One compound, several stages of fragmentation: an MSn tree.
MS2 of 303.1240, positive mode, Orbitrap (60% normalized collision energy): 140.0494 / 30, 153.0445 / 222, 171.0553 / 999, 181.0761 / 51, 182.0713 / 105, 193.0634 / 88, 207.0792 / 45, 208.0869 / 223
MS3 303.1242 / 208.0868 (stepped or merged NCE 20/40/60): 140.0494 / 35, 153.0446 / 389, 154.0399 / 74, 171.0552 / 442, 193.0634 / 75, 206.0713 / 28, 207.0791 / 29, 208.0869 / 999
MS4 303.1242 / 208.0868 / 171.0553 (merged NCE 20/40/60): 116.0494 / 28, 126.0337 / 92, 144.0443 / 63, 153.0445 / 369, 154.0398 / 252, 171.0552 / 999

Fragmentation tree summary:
C18H15N4O+, minus C5H5NO gives C13H10N3+
ADDUCT	[M+H]+
FORMULA	C18H14N4O
SMILES	N#Cc1cc(N2CC(Oc3ccncc3)C2)nc2ccccc12
